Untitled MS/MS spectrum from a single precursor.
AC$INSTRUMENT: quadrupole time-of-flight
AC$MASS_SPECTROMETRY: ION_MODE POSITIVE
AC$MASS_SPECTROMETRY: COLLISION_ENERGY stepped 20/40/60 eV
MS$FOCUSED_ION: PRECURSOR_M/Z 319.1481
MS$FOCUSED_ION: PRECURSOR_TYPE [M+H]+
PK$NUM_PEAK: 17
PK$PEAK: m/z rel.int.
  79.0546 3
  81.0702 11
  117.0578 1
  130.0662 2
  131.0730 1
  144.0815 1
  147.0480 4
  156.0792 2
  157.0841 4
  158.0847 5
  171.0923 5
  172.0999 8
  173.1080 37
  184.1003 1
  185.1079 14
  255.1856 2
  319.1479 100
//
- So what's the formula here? C17H22N2O2S
- Enter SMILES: Cc1nc2ccccc2c(NCC2CCS(=O)(=O)CC2)c1C
- Annotated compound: 4-{[(2,3-dimethylquinolin-4-yl)amino]methyl}-1lambda6-thiane-1,1-dione
